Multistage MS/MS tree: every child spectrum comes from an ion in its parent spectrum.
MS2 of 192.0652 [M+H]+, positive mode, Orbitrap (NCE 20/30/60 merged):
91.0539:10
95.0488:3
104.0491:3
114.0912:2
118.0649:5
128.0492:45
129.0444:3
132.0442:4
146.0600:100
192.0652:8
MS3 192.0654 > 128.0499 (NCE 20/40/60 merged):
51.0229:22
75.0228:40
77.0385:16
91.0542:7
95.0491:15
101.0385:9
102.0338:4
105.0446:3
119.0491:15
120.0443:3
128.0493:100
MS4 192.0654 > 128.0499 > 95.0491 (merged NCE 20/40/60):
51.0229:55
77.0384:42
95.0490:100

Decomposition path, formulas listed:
C10H10NO3+ -(CH4O3)-> C9H6N+
Q: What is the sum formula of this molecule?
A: C10H9NO3
Q: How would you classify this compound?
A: Organoheterocyclic compounds / Quinolines and derivatives
Q: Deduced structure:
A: O=C1CC(C(=O)O)c2ccccc2N1
